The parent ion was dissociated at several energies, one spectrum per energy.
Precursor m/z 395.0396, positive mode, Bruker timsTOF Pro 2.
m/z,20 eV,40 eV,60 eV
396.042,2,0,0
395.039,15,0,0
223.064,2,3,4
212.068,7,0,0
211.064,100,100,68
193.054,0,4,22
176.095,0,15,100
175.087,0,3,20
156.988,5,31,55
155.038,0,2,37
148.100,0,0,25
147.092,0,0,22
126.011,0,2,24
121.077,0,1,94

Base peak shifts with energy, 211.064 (C10H12ClN2O+) first, then 176.095 (C10H12N2O+) at the top of the ramp.
- What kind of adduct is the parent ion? [M+H]+
- Which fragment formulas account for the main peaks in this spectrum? 211.064 C10H12ClN2O+; 193.054 C10H10ClN2+; 176.095 C10H12N2O+; 175.087 C10H11N2O+; 156.988 C7H6ClS+; 155.038 C7H8ClN2+; 148.100 C9H12N2+; 147.092 C9H11N2+
- Formula: C18H16Cl2N2O2S
- Compound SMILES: O=C(CSc1ccccc1Cl)Nc1cc(N2CCCC2=O)ccc1Cl
